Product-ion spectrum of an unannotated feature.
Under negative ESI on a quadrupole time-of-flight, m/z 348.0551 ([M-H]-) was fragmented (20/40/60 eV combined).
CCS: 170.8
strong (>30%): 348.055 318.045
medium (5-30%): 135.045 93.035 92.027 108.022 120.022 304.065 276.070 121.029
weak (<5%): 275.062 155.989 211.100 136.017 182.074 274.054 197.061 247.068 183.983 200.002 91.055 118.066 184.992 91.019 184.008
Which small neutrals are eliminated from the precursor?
CH2O (formaldehyde) to 318.045
Formula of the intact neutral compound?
C16H15NO6S
Propose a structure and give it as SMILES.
O=C(O)c1ccc(CCNS(=O)(=O)c2ccc3c(c2)OCO3)cc1
